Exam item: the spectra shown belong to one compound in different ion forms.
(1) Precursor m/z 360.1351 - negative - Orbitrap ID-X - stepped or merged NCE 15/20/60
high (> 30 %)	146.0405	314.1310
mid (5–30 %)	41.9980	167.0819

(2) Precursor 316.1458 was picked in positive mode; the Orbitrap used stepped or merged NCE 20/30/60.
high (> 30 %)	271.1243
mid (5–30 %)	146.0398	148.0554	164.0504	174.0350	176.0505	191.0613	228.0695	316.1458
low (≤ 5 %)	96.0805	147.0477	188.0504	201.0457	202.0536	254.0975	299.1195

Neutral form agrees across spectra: 315.1369 from 360.1351 as [M+HCOO]-, 315.1385 from 316.1458 as [M+H]+.
1. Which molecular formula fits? C17H18FN3O2
2. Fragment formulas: from the [M+HCOO]- precursor, 314.1310 C17H17FN3O2-, 167.0819 C8H11N2O2-, 146.0405 C9H5FN-, 41.9980 CNO-
3. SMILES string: NC(=O)C1(NC(=O)c2cnc3ccc(F)cc3c2)CCCCC1
